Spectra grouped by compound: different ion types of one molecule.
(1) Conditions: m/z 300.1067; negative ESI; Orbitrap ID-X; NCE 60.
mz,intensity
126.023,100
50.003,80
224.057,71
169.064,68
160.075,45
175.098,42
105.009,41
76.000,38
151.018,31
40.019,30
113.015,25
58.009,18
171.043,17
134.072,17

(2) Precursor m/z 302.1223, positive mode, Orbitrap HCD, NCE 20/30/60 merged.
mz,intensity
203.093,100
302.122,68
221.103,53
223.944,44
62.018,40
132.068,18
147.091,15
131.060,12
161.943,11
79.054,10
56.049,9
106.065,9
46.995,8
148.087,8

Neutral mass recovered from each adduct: 301.1140 from 300.1067 as [M-H]-; 301.1150 from 302.1223 as [M+H]+.
Formula	C12H14F3N5O
Fragments	from the [M-H]- precursor, 175.098 C9H11N4-; 160.075 C8H8N4-; 105.009 C5HN2O-; 76.000 C2F2N-; 50.003 C3N-
Smiles	Cc1nn(C)c(C)c1-c1cc(C(=O)NCC(F)(F)F)[nH]n1
